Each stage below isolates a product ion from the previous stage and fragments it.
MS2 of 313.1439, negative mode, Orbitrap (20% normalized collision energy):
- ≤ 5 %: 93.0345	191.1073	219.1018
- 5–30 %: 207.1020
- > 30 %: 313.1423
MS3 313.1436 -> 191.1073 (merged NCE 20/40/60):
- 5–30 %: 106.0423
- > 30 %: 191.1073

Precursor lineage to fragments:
C19H21O4- -(C7H6O2)-> C12H15O2-
- Ion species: [M-H]-
- What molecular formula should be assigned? C19H22O4
- Annotation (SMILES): O=C(CCCCc1ccc(O)cc1)CCc1ccc(O)c(O)c1
